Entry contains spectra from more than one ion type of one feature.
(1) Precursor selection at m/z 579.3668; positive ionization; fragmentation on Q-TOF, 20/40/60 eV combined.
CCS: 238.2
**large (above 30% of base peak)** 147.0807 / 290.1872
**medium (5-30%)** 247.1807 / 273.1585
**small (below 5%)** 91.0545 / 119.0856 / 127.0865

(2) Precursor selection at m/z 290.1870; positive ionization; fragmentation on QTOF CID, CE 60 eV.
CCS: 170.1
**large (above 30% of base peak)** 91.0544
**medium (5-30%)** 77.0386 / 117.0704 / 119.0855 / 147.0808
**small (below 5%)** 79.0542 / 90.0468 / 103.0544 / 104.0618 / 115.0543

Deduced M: 289.1798 from 579.3668 as [2M+H]+; 289.1797 from 290.1870 as [M+H]+.
FORMULA: C16H23N3O2
FRAGMENTS: from the [M+H]+ precursor, 147.0808 C10H11O+, 119.0855 C9H11+, 117.0704 C9H9+, 91.0544 C7H7+, 77.0386 C6H5+
SMILES: CCCc1ccc(C(=O)N2CCCN(C(N)=O)CC2)cc1
NAME: 4-(4-propylbenzoyl)-1,4-diazepane-1-carboxamide
